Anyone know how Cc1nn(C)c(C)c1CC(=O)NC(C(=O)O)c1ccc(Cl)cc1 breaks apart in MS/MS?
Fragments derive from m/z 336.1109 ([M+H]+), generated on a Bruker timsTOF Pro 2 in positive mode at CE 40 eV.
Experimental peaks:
(82.0653, 3)
(113.0154, 2) [C6H6Cl+]
(123.0923, 100) [C7H11N2+]
(125.0159, 9) [C7H6Cl+]
(140.0263, 2) [C7H7ClN+]
(141.0106, 5) [C7H6ClO+]
(151.0869, 5) [C8H11N2O+]
(168.1140, 8) [C8H14N3O+]
(169.0980, 5)
(290.1051, 2) [C15H17ClN3O+]
CCS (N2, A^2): 185.2
